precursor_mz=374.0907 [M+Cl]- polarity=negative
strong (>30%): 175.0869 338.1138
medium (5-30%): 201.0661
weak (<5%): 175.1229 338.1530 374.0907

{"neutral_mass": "339.1219", "formula": "C18H17N3O4", "fragments": "338.1138 C18H16N3O4-; 201.0661 C11H9N2O2-; 175.0869 C10H11N2O-", "rdbe": "12", "groups": "amide; urea; benzene ring", "smiles": "c1ccc2c(c1)N(C(=O)Nc1ccc3c(c1)OCO3)C(C(=O)NC)C2", "instrument": "Orbitrap ID-X", "collision_energy": "15% (normalized)"}
